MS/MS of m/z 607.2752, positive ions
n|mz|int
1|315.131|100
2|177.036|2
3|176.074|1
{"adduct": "[2M+Na]+", "neutral_mass": "292.1423", "formula": "C15H20N2O4", "instrument": "Bruker timsTOF Pro 2", "collision_energy": "stepped 20/40/60 eV", "ccs": "237.6"}
